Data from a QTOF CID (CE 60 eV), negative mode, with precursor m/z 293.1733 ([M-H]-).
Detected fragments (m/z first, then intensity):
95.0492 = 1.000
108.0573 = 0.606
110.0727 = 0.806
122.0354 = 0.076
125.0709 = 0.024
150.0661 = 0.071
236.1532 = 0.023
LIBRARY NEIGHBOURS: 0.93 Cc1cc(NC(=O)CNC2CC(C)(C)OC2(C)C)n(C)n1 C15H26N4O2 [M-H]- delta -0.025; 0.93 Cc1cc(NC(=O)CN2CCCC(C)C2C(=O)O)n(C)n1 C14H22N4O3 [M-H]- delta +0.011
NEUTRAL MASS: 294.1804
FORMULA: C13H22N6O2
FRAGMENTS: 150.0661 C7H8N3O-; 122.0354 C5H4N3O-; 110.0727 C5H8N3-; 108.0573 C5H6N3-; 95.0492 C6H7O-
GROUPS: amide, tertiary amine, urea, pyrrolidine, pyrazole
SMILES: CNC(=O)NC1CCN(CC(=O)Nc2cc(C)nn2C)C1
